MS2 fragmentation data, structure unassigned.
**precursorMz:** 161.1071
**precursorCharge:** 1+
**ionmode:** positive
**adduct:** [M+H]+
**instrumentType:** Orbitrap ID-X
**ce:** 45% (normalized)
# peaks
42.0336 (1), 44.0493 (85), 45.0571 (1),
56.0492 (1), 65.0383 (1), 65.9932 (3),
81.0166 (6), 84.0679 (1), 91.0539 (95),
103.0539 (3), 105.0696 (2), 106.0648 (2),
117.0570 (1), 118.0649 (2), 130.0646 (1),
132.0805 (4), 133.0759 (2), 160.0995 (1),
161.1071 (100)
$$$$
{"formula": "C10H12N2", "smiles": "c1ccc(CC2=NCCN2)cc1"}
